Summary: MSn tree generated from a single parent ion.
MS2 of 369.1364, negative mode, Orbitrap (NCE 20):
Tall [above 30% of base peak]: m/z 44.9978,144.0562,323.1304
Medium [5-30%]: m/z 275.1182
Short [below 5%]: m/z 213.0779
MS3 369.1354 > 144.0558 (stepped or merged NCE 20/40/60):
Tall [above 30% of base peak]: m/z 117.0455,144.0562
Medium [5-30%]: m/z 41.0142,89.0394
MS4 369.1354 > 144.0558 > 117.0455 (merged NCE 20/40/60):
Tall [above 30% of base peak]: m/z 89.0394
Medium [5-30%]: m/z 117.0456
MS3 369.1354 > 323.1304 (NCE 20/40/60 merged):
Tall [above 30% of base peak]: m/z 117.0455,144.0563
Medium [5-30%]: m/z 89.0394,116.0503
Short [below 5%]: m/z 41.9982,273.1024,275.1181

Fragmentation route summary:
C19H18FN4O3- -(C11H12FNO3)-> C8H6N3- -(CHN)-> C7H5N2-
C19H18FN4O3- -(CH2O2)-> C18H16FN4O-
Question: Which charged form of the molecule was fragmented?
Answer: [M+HCOO]-
Question: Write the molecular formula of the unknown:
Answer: C18H17FN4O
Question: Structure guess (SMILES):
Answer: Cc1cccc(C(=O)NCCn2cc(-c3ccccc3)nn2)c1F
